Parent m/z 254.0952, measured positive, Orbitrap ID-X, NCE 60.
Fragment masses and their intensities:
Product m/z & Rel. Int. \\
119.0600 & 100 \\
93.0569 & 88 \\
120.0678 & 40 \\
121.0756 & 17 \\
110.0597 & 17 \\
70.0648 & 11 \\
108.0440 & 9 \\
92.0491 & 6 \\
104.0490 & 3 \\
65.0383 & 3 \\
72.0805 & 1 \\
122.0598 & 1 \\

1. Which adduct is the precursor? [M+H]+
2. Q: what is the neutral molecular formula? C11H15N3O2S
3. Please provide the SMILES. O=S(=O)(N1CCCC1)N1CCc2cccnc21
4. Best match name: 1-{1H,2H,3H-pyrrolo[2,3-b]pyridine-1-sulfonyl}pyrrolidine
